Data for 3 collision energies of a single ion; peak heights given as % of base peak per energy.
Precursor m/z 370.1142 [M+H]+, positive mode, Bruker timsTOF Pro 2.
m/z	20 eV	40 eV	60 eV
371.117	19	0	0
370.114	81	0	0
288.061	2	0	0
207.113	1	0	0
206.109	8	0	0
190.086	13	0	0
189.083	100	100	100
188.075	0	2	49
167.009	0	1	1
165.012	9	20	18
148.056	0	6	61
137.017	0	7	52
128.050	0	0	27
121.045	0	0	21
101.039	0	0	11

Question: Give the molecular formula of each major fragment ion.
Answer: 189.083 C11H10FN2+; 188.075 C11H9FN2+; 165.012 C7H5N2OS+; 148.056 C9H7FN+; 137.017 C6H5N2S+
Question: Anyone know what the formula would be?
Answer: C18H16FN5OS
Question: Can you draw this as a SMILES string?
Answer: n12ccsc1nc(CC(=O)NC(c1ccccc1F)c1nccn1C)c2
